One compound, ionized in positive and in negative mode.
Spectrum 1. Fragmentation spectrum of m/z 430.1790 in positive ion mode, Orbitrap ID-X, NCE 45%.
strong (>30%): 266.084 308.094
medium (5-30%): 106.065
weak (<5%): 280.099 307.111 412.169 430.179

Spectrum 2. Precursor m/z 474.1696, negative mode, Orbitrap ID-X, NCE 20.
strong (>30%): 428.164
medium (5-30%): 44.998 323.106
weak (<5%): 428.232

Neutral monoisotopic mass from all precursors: 429.1717 from 430.1790 as [M+H]+, 429.1714 from 474.1696 as [M+HCOO]-.
{"formula": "C23H20FN7O", "fragments": "from the [M+H]+ precursor, 308.094 C16H11FN5O+, 280.099 C15H11FN5+, 266.084 C14H9FN5+, 106.065 C7H8N+", "smiles": "c1c(-c2ccc(F)cc2)nn2ccn3c(CCC(=O)NCCc4cccnc4)nnc3c12", "name": "3-[9-(4-FLUOROPHENYL)PYRAZOLO[1,5-A][1,2,4]TRIAZOLO[3,4-C]PYRAZIN-3-YL]-N-[2-(3-PYRIDINYL)ETHYL]PROPANAMIDE"}
